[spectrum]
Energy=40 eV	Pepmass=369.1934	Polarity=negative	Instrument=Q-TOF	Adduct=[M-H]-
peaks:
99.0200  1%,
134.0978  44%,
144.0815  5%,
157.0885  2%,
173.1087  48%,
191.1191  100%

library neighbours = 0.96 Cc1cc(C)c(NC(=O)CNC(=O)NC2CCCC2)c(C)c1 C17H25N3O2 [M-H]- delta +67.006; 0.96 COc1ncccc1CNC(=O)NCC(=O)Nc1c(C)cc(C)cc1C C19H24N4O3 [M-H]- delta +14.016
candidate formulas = C11H28FN8O3P (+0.2 ppm), C20H26N4O3 (+0.5 ppm), C14H27N8O2P (+3.3 ppm), C17H33ClF2N2S (-3.9 ppm), C20H29ClF2N2 (+5.2 ppm); 55 CHNOPSFCl formulas within 10 ppm
formula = C20H26N4O3
smiles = O(CC)c1ncccc1CNC(=O)NCC(=O)Nc1c(C)cc(C)cc1C
